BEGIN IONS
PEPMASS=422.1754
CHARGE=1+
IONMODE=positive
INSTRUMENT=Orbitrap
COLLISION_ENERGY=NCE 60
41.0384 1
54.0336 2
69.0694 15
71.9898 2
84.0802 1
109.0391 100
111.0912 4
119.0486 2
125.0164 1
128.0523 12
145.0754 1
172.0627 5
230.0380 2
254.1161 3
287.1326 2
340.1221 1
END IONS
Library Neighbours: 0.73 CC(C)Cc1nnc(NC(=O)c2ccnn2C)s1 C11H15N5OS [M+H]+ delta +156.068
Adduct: [M+H]+
Formula: C21H23N7OS
Precursor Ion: C21H24N7OS+
Fragments: 109.0391 C5H5N2O+, 69.0694 C5H9+
Smiles: Cn1nccc1C(=O)Nc1c(-c2cccc(C)c2)nc2sc(N3CCCCC3)nn12
